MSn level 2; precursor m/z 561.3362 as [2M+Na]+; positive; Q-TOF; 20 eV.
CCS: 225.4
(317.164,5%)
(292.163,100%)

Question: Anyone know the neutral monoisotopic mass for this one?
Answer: 269.1739
Question: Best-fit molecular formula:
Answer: C13H23N3O3
Question: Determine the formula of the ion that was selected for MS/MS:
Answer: C26H46N6NaO6+
Question: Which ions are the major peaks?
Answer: 292.163 C13H23N3NaO3+
